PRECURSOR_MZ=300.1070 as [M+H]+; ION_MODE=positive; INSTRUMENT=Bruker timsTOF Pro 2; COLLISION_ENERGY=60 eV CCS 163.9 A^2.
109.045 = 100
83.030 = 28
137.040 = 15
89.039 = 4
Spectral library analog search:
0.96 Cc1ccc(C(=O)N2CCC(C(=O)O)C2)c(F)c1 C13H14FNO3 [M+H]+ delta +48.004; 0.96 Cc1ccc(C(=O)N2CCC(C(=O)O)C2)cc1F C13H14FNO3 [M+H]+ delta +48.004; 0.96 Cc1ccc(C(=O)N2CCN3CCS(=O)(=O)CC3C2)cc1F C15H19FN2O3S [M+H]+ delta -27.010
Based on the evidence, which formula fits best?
C14H18FNO3S
What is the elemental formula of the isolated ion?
C14H19FNO3S+
Indicative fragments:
109.045 = fluorobenzyl
Ring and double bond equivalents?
6
Proposed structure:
Cc1cc(F)ccc1C(=O)N1CCC(C)S(=O)(=O)CC1
